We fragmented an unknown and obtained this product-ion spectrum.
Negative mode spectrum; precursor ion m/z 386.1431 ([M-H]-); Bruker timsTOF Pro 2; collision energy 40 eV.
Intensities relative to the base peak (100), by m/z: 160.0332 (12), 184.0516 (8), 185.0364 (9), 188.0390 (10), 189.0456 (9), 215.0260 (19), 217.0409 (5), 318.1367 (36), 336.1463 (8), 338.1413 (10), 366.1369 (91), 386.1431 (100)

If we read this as [M-H]-, the neutral should be 386.1431 + 1.0073 = 387.1504 Da.
92 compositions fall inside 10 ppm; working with C19H19F2N5O2 (-0.8 ppm; RDBE 12).
Formulas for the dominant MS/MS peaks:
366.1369 C19H17FN5O2-, loss of hydrogen fluoride (FH)
338.1413 C18H17FN5O-, loss of CHFO
336.1463 C18H18N5O2-, loss of CF2
215.0260 C11H4FN2O2-, loss of C8H14FN3
185.0364 C10H5N2O2-, loss of C9H13F2N3
184.0516 C10H6N3O-, loss of C9H12F2N2O
Product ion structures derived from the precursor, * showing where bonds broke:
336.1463 *Oc1cccc(-c2n[nH]cc2C(=O)N2CCC(c3cnn(C)c3)C2)c1
185.0364 *Oc1cccc(-c2n[nH]cc2C(*)=O)c1
Note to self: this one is Cn1cc(C2CCN(C(=O)c3c[nH]nc3-c3cccc(OC(F)F)c3)C2)cn1, C19H19F2N5O2.
